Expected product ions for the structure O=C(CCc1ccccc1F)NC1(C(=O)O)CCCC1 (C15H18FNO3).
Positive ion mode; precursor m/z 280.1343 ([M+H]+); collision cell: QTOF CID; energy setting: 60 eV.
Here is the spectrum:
{67.0542, 0.156} C5H7+,
{77.0386, 0.557} C6H5+,
{83.0292, 0.107},
{84.0809, 1.000} C5H10N+,
{102.0465, 0.047} C8H6+,
{103.0544, 0.743} C8H7+,
{109.0455, 0.488} C7H6F+,
{123.0607, 0.192} C8H8F+
Ion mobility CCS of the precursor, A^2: 157.1
